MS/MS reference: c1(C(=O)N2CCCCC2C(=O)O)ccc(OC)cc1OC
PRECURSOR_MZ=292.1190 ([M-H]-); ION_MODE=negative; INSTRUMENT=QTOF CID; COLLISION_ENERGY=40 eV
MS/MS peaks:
dominant (30-100%): [172.040 [C10H6NO2-] 173.048 [C10H7NO2-] 200.071 [C12H10NO2-] 201.078 203.058 [C11H9NO3-] 230.082 [C13H12NO3-] 231.090 [C13H13NO3-]]
intermediate (5-30%): [202.050 [C11H8NO3-]]
